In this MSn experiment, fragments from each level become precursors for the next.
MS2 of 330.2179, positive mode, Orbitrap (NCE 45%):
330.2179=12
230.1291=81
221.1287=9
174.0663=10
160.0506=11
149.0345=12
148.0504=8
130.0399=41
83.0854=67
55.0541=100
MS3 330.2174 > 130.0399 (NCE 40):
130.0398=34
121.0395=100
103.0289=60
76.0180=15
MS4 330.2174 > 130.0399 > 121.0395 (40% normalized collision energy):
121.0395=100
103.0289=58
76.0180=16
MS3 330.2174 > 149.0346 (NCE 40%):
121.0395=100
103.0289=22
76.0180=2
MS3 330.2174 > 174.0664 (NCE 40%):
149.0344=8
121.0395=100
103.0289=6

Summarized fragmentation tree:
C19H28N3O2+ -(C12H24O2)-> C7H4N3+
C19H28N3O2+ -(C10H20O)-> C9H8N3O+
Adduct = [M+H]+
Formula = C19H27N3O2
Smiles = n1c(C2=NC(CC(C)C)CO2)cccc1C1=NC(CC(C)C)CO1
